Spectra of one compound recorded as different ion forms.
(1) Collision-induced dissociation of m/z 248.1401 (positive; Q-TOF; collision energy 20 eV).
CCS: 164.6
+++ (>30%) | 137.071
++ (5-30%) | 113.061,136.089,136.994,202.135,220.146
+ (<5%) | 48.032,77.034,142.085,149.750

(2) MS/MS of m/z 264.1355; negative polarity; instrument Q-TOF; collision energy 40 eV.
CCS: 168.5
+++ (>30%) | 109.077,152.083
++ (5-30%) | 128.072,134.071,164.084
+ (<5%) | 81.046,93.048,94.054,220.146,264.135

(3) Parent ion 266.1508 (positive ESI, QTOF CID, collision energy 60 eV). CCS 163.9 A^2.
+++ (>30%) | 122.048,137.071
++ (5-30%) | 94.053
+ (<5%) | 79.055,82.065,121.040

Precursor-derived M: 265.1434 from 248.1401 as [M+H-H2O]+, 265.1428 from 264.1355 as [M-H]-, 265.1435 from 266.1508 as [M+H]+.
Question: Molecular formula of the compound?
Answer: C13H19N3O3
Question: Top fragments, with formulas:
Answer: from the [M+H]+ precursor, 137.071 C7H9N2O+; 122.048 C6H6N2O+; 94.053 C5H6N2+
Question: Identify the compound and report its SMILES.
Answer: CC(C)c1cc(C(=O)NCC2(C(=O)O)CCC2)n[nH]1
